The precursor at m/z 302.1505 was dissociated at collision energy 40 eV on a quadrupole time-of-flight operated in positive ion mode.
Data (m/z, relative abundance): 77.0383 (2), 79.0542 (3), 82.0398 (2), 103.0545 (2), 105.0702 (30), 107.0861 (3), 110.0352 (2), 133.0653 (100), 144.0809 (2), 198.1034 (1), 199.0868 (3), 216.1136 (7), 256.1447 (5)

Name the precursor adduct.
[M+H]+
Monoisotopic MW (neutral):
301.1426
Looking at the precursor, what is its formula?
C16H20N3O3+
Label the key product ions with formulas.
256.1447 C15H18N3O+, 216.1136 C12H14N3O+, 199.0868 C12H11N2O+, 133.0653 C9H9O+, 107.0861 C8H11+, 105.0702 C8H9+
Q: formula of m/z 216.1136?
C12H14N3O+
Precursor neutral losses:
CH2O2 (formic acid (or H2O + CO)) to 256.1447
Molecular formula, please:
C16H19N3O3
Sum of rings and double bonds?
9
Functional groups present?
carboxylic acid, amide, benzene ring, pyrazole
Structure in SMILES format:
Cc1cc(C)cc(C(=O)Nc2cnn(C(C)(C)C(=O)O)c2)c1
